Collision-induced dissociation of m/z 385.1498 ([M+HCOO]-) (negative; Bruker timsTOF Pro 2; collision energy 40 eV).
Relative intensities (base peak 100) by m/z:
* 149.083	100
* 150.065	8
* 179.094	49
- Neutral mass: 340.1511
- What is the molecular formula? C16H19F3N4O
- What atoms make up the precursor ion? C17H20F3N4O3-
- Note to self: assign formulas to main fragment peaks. 179.094 C8H11N4O-; 150.065 C7H8N3O-; 149.083 C7H9N4-
- RDBE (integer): 8
- What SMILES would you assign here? CC(NC(=O)NCC(c1ccccc1)C(F)(F)F)c1cnn(C)c1
- Known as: 3-[1-(1-methyl-1H-pyrazol-4-yl)ethyl]-1-(3,3,3-trifluoro-2-phenylpropyl)urea
